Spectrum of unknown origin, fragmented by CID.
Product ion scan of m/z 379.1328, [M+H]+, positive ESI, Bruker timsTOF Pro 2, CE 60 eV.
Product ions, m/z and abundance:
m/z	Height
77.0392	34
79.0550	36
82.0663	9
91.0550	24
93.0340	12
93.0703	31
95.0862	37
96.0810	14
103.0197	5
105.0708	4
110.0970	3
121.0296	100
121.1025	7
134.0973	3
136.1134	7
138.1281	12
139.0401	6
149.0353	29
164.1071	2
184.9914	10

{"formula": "C18H22N2O5S", "smiles": "O=C(O)c1ccc(S(=O)(=O)NCC(=O)N2C3CCC2CC2(CC2)C3)cc1", "name": "4-[(2-{8-azaspiro[bicyclo[3.2.1]octane-3,1'-cyclopropan]-8-yl}-2-oxoethyl)sulfamoyl]benzoic acid"}
